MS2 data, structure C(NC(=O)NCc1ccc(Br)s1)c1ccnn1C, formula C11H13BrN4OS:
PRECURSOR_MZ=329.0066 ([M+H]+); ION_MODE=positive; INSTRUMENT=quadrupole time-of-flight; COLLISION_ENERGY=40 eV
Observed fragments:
strong:
174.921 [C5H4BrS+], 138.066 [C6H8N3O+], 95.060 [C5H7N2+]
medium:
96.003 [C5H4S+]
weak:
112.022 [C5H6NS+], 83.061 [C4H7N2+]
Collision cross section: 163.6
